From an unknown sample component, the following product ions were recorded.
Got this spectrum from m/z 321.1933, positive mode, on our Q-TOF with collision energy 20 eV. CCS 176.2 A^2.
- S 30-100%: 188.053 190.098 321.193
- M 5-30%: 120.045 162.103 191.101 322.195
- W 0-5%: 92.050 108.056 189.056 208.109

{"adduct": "[M+H]+", "formula": "C16H24N4O3", "smiles": "CC(C)CC(NC(=O)C1CCN(c2cnccn2)CC1)C(=O)O"}
